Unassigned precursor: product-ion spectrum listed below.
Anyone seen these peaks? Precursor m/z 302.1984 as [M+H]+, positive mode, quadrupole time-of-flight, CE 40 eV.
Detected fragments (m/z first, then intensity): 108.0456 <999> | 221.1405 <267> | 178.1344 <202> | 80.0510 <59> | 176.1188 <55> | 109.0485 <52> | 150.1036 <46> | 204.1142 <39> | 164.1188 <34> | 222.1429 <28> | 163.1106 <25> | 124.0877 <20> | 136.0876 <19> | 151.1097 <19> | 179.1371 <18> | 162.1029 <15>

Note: [M+H]+ assumed; M = 302.1984 - 1.0073 = 301.1911 Da.
Considering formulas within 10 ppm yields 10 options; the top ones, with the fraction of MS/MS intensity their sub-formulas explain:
C13H24FN5O2 -0.9 ppm, 95%
C8H25ClFN9 +1.9 ppm, 83%
C14H28N3O2P -2.6 ppm, 93%
C16H23N5O +2.9 ppm, 95%
C13H27N5OS -8.3 ppm, 75%
Parsimony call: C16H23N5O (+2.9 ppm, RDBE 8) beats C13H24FN5O2, which covers the fragments equally but needs more heteroatom kinds.
Explained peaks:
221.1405 C11H17N4O+, loss of C5H7N
204.1142 C11H14N3O+, loss of C5H10N2
178.1344 C10H16N3+, loss of C6H8N2O
176.1188 C10H14N3+, loss of C6H10N2O
164.1188 C9H14N3+, loss of C7H10N2O
150.1036 C8H12N3+, loss of C8H12N2O
108.0456 C6H6NO+, loss of C10H18N4
80.0510 C5H6N+, loss of C11H18N4O
Fragment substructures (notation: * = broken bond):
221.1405 *C(=O)N1CCCCC1c1n[nH]c(C(C)C)n1
178.1344 *CCCCC(*)c1n[nH]c(C(C)C)n1
176.1188 *CCCCC(*)c1n[nH]c(C(C)C)n1
164.1188 *CCCC(*)c1n[nH]c(C(C)C)n1
Assigned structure CC(C)c1nc(C2CCCCN2C(=O)c2cccn2C)n[nH]1; molecular formula C16H23N5O.
